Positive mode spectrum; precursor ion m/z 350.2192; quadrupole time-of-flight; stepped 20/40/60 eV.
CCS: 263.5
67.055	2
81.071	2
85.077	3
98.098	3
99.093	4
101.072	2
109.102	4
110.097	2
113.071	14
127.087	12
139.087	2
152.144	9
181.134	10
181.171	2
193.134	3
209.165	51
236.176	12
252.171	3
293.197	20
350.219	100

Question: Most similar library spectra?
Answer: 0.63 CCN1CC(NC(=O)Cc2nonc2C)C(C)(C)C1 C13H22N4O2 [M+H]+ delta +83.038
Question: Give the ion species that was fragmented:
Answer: [M+H]+
Question: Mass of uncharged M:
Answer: 349.2114
Question: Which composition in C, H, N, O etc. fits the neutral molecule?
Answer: C17H27N5O3
Question: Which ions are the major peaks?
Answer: 293.197 C15H25N4O2+; 236.176 C13H22N3O+; 209.165 C12H21N2O+; 181.134 C10H17N2O+; 152.144 C10H18N+; 127.087 C6H11N2O+; 113.071 C5H9N2O+; 99.093 C5H11N2+
Question: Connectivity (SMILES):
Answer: Cc1nonc1CC(=O)NC1CCN(C2CCNC2=O)CC(C)(C)C1
